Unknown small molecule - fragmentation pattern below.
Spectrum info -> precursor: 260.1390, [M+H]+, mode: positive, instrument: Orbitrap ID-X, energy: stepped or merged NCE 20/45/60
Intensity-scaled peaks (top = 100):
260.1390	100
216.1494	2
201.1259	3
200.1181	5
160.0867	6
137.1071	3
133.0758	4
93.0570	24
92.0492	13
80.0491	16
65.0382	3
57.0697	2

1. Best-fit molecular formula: C14H17N3O2
2. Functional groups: carboxylic acid; pyridine; pyrazole
3. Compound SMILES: CC(C)(C)c1cc(C(=O)O)nn1Cc1cccnc1
